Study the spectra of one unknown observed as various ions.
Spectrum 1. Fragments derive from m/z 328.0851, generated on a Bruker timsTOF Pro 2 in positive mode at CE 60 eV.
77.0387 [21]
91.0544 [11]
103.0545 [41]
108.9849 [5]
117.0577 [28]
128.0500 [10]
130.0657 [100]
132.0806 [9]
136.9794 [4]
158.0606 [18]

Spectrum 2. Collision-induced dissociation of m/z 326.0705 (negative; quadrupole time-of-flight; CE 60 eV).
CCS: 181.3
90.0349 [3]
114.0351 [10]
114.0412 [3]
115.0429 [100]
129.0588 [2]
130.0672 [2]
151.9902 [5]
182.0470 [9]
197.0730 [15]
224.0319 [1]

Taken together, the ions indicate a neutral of 327.0778 from 328.0851 as [M+H]+; 327.0778 from 326.0705 as [M-H]-.
FORMULA	C17H14ClN3O2
FRAGMENTS	from the [M+H]+ precursor, 158.0606 C10H8NO+, 130.0657 C9H8N+, 128.0500 C9H6N+, 117.0577 C8H7N+, 77.0387 C6H5+
SMILES	Cn1ccc2c(C(=O)Nc3ccc(Cl)c(C(N)=O)c3)cccc21
